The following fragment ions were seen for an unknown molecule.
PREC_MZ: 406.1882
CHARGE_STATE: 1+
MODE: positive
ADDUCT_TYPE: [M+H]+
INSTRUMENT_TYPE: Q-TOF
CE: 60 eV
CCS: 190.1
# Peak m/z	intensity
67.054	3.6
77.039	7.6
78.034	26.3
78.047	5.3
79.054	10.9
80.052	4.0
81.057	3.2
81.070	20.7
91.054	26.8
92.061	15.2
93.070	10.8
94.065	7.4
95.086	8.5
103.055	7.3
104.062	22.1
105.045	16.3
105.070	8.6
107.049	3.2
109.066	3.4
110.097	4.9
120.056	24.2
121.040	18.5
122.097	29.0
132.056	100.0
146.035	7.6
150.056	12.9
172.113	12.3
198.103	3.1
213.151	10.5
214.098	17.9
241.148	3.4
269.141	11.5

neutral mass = 405.1801
precursor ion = C22H24N5O3+
diagnostic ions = 91.054 = benzyl/tropylium
formula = C22H23N5O3
groups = tertiary amine, nitro, benzene ring, pyridine, pyrrolidine
smiles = O=[N+]([O-])c1ccc(CCN2CC3CCCC3(c3nc(-c4cccnc4)no3)C2)cc1
